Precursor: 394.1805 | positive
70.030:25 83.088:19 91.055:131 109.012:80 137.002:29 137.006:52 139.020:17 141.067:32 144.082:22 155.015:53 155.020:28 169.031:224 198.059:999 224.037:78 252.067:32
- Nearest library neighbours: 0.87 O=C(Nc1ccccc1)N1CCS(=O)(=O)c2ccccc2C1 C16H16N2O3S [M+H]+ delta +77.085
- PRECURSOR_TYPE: [M+H]+
- What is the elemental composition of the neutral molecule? C19H27N3O4S
- Molecular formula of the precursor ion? C19H28N3O4S+
- Diagnostic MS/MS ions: 91.055 = benzyl/tropylium
- Structure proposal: O=C(NCCC(=O)N1CCS(=O)(=O)c2ccccc2C1)NC1CCCCC1
- Which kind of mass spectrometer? Bruker timsTOF Pro 2
- CE: 60 eV
- CCS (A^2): 267.6
